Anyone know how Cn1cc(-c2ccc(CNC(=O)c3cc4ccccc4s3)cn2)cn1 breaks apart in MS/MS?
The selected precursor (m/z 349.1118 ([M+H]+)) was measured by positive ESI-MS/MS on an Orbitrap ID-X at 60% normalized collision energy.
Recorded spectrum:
161.0062 (100), 172.0878 (66), 143.0609 (18), 145.0764 (11), 131.0607 (10), 133.0112 (8), 173.0959 (6), 118.0653 (5), 349.1128 (4), 155.0609 (4), 187.0985 (4), 160.0874 (3), 158.0721 (3)
